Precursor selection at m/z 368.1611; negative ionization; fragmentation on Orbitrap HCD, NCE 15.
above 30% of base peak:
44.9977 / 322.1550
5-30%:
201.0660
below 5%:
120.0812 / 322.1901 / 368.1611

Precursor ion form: [M+HCOO]-. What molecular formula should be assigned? C19H21N3O2. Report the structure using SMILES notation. C1(=O)C(NC(=O)Nc2cc(C)cc(C)c2)CCN1c1ccccc1. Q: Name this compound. 1-(3,5-DIMETHYLPHENYL)-3-(2-OXO-1-PHENYLPYRROLIDIN-3-YL)UREA.
